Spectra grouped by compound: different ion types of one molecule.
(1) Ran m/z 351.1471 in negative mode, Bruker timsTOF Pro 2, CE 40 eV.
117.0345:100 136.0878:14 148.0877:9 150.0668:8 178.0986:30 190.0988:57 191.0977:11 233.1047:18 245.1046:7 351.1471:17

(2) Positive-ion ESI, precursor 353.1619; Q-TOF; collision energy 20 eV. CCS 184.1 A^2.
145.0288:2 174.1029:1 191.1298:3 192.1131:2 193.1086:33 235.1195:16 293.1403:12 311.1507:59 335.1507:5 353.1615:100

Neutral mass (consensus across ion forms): 352.1544 from 351.1471 as [M-H]-, 352.1546 from 353.1619 as [M+H]+
FORMULA: C19H20N4O3
FRAGMENTS: from the [M-H]- precursor, 233.1047 C11H13N4O2-; 190.0988 C10H12N3O-; 178.0986 C9H12N3O-; 136.0878 C7H10N3-; 117.0345 C8H5O-
NAME: N-{3-[1-(1-benzofuran-2-carbonyl)piperidin-3-yl]-1H-pyrazol-4-yl}acetamide
SMILES: CC(=O)Nc1c[nH]nc1C1CCCN(C(=O)c2cc3ccccc3o2)C1
